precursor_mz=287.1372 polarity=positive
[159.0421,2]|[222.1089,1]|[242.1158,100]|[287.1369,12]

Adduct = [M+H]+
Formula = C14H17F3N2O
Smiles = NC(=O)C1(NCc2ccccc2C(F)(F)F)CCCC1
Instrument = Bruker timsTOF Pro 2
Collision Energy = 20 eV
Ccs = 157.8
